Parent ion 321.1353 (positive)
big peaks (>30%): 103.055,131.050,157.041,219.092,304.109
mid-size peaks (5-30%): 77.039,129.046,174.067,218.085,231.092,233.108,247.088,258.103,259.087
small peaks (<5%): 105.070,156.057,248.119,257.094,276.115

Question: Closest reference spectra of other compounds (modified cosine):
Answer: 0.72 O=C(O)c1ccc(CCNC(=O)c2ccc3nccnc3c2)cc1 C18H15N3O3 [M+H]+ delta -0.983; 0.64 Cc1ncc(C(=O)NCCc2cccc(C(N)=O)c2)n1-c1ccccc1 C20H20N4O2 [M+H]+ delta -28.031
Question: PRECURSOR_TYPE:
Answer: [M+H]+
Question: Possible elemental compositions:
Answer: C18H16N4O2 (+2.2 ppm), C17H21ClN2O2 (-3.5 ppm), C14H24O6S (-4.2 ppm), C13H17ClN8 (+4.9 ppm), C15H22F2O3S (+7.0 ppm); 51 CHNOPSFCl formulas within 10 ppm
Question: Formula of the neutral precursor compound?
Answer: C18H16N4O2
Question: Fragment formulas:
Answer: 157.041 C9H5N2O+; 131.050 C9H7O+; 103.055 C8H7+
Question: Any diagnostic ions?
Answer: 77.039 = phenyl
Question: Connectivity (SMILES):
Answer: NC(=O)c1cccc(CCNC(=O)c2ccc3nccnc3c2)c1
Question: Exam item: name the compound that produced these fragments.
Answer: N-[2-(3-carbamoylphenyl)ethyl]quinoxaline-6-carboxamide
Question: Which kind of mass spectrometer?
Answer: Bruker timsTOF Pro 2
Question: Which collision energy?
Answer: 40 eV
Question: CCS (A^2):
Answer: 171.4
